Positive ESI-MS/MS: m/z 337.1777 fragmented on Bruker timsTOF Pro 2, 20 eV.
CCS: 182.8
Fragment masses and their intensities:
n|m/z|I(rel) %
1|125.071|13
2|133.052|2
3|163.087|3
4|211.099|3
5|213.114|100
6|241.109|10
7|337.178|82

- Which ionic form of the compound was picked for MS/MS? [M+H]+
- Anyone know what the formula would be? C18H20N6O
- Structure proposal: N#Cc1cnc(N2CC3CCCC3(c3nc(CC4CC4)no3)C2)cn1
